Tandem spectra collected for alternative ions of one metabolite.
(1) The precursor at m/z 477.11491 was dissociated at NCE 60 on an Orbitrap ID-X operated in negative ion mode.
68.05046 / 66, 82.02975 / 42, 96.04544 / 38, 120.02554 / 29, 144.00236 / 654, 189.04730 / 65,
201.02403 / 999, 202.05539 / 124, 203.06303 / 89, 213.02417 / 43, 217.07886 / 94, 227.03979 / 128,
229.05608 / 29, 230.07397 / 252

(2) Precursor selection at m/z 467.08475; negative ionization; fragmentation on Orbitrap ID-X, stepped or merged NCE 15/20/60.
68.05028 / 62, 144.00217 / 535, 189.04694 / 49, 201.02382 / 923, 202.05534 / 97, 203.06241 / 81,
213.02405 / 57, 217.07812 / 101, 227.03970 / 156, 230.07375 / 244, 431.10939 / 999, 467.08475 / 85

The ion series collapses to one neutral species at 432.1167 from 477.11491 as [M+HCOO]-, 432.1153 from 467.08475 as [M+Cl]-.
formula	C21H19ClF2N4O2
fragments	from the [M+HCOO]- precursor, 227.03979 C10H9ClFN2O-, 201.02403 C8H7ClFN2O-, 189.04730 C10H6FN2O-, 144.00236 C6H4ClFN-, 68.05046 C4H6N-
smiles	O=C(CN1CCC2(CC1)N=C(c1cccc(F)c1)C(=O)N2)Nc1ccc(F)c(Cl)c1
